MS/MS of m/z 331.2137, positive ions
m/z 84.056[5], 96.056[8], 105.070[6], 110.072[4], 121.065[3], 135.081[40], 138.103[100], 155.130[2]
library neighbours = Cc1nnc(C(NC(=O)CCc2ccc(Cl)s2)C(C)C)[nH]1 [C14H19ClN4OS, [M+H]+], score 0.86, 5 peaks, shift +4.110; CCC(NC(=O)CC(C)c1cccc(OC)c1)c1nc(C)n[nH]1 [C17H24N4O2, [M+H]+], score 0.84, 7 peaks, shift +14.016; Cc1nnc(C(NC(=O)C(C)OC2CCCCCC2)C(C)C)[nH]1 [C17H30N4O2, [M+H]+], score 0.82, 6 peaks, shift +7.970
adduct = [M+H]+
neutral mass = 330.2056
formula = C18H26N4O2
fragments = 138.103 C7H12N3+; 135.081 C9H11O+; 121.065 C8H9O+; 105.070 C8H9+; 96.056 C4H6N3+; 84.056 C3H6N3+
smiles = COc1cccc(C(C)CC(=O)NC(c2nnc(C)[nH]2)C(C)C)c1
instrument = Bruker timsTOF Pro 2
collision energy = 40 eV
ccs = 175.8
